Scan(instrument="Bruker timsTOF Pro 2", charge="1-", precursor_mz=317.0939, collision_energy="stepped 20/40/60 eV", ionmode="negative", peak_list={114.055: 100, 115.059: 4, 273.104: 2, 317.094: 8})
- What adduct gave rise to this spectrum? [M-H]-
- Which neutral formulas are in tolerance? C16H15FN2O4 (-1.3 ppm), C13H16F2N2O5 (-4.9 ppm), C9H20F2N4O2S2 (+5.0 ppm), C9H20FN2O7P (+6.2 ppm); 69 CHNOPSFCl formulas within 10 ppm
- What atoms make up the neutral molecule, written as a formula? C16H15FN2O4
- Major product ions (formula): 114.055 C5H8NO2-
- What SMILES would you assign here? O=C(O)C1CCCN1C(=O)Cc1coc(-c2ccc(F)cc2)n1
